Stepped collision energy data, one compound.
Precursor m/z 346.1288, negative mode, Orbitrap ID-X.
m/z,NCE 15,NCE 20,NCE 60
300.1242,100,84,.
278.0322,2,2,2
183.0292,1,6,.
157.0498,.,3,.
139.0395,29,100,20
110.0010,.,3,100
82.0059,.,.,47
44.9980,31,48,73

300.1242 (C17H18NO4-) rules the low-energy spectrum, and 110.0010 (C5H2O3-) rules the high-energy one.
Q: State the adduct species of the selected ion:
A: [M+HCOO]-
Q: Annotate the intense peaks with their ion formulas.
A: 300.1242 C17H18NO4-, 139.0395 C7H7O3-, 110.0010 C5H2O3-, 82.0059 C4H2O2-
Q: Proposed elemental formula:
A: C17H19NO4
Q: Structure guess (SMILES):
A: CCOc1coc(C(=O)NCCCc2ccccc2)cc1=O
